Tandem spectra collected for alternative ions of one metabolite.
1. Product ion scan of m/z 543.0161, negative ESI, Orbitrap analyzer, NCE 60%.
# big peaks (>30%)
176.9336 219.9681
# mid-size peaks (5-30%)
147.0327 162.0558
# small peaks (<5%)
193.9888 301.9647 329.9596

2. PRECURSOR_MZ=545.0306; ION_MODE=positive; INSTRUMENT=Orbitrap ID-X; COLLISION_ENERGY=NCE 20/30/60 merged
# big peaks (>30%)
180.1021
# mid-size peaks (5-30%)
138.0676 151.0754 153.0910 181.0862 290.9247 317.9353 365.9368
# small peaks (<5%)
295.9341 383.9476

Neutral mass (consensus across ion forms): 544.0234 from 543.0161 as [M-H]-; 544.0233 from 545.0306 as [M+H]+
1. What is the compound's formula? C23H17Cl2F3N2O4S
2. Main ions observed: from the [M-H]- precursor, 219.9681 C7HF3NO2S-, 193.9888 C6H3F3NOS-, 176.9336 C6H3Cl2S-, 162.0558 C9H8NO2-
3. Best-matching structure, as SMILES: COc1cc2c(cc1OC)CN(C(=O)c1c(Sc3c(Cl)cccc3Cl)cc(C(F)(F)F)[nH]c1=O)C2
